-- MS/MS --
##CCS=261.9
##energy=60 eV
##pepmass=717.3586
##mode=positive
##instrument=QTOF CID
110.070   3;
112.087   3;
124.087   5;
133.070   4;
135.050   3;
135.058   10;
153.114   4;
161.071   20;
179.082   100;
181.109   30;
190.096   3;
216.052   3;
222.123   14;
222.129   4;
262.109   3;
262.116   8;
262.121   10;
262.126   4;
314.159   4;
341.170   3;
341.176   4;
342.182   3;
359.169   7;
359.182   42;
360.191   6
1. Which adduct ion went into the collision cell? [2M+H]+
2. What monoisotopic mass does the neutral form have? 358.1753
3. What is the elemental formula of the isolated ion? C34H45N12O6+
4. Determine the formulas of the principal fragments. 359.182 C17H23N6O3+, 222.123 C11H16N3O2+, 181.109 C8H13N4O+, 179.082 C9H11N2O2+, 161.071 C9H9N2O+, 153.114 C7H13N4+, 124.087 C6H10N3+, 112.087 C5H10N3+
5. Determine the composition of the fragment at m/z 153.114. C7H13N4+
6. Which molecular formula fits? C17H22N6O3
7. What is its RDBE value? 10
8. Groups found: amide, lactam, piperazine, pyrazole
9. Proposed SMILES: CC1Cc2c(C(=O)N3CCN(c4cnn(C)c4)C(=O)C3)n[nH]c2C(C)O1
